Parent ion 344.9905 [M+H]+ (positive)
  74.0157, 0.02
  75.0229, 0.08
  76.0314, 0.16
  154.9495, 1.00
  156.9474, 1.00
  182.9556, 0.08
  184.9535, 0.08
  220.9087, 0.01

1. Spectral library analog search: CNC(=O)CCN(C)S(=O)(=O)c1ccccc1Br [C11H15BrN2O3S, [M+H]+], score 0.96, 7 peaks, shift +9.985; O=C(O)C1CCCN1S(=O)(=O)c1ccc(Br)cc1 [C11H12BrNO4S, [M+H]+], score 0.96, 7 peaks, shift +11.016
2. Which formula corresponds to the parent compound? C12H13BrN2O3S
3. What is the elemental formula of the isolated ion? C12H14BrN2O3S+
4. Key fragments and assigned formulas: 154.9495 C6H4Br+; 76.0314 C6H4+; 75.0229 C6H3+
5. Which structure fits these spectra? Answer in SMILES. C#CCNC(=O)CCNS(=O)(=O)c1ccccc1Br
6. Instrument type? Bruker timsTOF Pro 2
7. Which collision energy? 60 eV
8. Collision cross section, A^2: 165.1
